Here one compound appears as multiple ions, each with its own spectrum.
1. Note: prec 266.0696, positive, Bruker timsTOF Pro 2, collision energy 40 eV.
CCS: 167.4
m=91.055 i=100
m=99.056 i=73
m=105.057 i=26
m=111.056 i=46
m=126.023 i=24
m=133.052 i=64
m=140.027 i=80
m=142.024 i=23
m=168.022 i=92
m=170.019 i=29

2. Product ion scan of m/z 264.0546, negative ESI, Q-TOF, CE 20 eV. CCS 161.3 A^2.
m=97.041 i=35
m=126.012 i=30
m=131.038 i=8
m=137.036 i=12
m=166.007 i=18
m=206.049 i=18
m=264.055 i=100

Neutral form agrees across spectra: 265.0623 from 266.0696 as [M+H]+, 265.0619 from 264.0546 as [M-H]-.
formula	C12H12ClN3O2
fragments	from the [M+H]+ precursor, 168.022 C8H7ClNO+, 140.027 C7H7ClN+, 111.056 C5H7N2O+, 105.057 C7H7N+, 99.056 C4H7N2O+
smiles	Cn1cc(OCC(=O)Nc2cccc(Cl)c2)cn1
